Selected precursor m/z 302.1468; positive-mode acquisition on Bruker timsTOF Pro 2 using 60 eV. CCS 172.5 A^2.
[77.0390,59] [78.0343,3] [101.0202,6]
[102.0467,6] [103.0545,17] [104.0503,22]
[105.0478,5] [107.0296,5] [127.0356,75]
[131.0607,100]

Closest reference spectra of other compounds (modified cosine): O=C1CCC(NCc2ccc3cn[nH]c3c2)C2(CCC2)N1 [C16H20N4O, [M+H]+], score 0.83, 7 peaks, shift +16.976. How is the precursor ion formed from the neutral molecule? [M+H]+. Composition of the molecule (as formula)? C17H17F2N3. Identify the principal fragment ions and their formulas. 131.0607 C8H7N2+; 127.0356 C7H5F2+; 107.0296 C7H4F+; 77.0390 C6H5+. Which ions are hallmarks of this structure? 77.0390 = phenyl. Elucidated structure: CCC(NCc1ccc2cn[nH]c2c1)c1cc(F)ccc1F.
